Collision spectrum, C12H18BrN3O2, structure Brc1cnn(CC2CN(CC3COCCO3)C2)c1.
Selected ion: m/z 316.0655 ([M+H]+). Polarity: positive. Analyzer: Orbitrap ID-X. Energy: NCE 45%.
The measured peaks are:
abundant:
44.0493 [C2H6N+]
less abundant:
57.0696 [C4H9+] / 70.0648 [C4H8N+] / 99.0438 [C5H7O2+] / 130.0858 [C6H12NO2+] / 141.1384 / 201.0018 [C7H10BrN2+] / 316.0656 [C12H19BrN3O2+]
